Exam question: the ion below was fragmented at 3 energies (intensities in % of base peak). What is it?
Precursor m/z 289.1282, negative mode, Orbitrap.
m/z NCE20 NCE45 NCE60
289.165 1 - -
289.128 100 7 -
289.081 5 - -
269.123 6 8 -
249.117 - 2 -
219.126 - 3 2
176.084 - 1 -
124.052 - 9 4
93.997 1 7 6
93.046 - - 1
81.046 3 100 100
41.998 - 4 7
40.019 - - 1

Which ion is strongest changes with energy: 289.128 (C12H16F3N4O-) at the low end, 81.046 (C4H5N2-) at the high end.
ADDUCT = [M-H]-
FRAGMENTS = 81.046 C4H5N2-
FORMULA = C12H17F3N4O
SMILES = Cc1ncc(C(=O)NC2CCN(CC(F)(F)F)CC2)[nH]1
